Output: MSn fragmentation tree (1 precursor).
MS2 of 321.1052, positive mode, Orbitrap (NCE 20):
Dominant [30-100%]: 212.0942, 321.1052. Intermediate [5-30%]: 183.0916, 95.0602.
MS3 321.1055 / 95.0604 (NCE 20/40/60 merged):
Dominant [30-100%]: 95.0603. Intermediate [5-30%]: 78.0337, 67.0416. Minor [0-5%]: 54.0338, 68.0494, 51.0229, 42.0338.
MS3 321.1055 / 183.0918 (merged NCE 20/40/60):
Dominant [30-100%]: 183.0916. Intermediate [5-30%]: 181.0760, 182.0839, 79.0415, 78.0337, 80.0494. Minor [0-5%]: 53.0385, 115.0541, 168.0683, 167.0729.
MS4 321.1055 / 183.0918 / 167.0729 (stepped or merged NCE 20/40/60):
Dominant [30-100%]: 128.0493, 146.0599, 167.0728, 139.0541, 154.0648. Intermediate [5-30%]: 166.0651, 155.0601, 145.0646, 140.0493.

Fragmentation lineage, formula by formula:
C19H17N2OS+, minus C14H10OS gives C5H7N2+
C19H17N2OS+, minus C7H6OS gives C12H11N2+, minus H2N gives C12H9N+
1. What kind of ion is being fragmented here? [M+H]+
2. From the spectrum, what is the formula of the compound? C19H16N2OS
3. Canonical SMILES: O=C(Nc1ccncc1)C(Sc1ccccc1)c1ccccc1
